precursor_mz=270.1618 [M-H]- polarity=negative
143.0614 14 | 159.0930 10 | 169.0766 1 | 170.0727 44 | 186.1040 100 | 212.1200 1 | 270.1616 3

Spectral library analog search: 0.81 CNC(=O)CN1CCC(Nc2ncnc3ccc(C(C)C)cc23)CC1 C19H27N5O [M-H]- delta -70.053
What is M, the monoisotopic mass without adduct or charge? 271.1685
Formulas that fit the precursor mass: C16H21N3O (+2.3 ppm), C15H26ClNO (-4.5 ppm), C9H18FN9 (+8.0 ppm); 8 CHNOPSFCl formulas within 10 ppm
Proposed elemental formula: C16H21N3O
Label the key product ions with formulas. 186.1040 C11H12N3-; 170.0727 C10H8N3-; 159.0930 C10H11N2-
In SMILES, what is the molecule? CC(C)c1ccc2ncnc(NC3CC(C)(O)C3)c2c1
Instrument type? Bruker timsTOF Pro 2
Collision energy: 20/40/60 eV combined
Collision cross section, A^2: 170.8
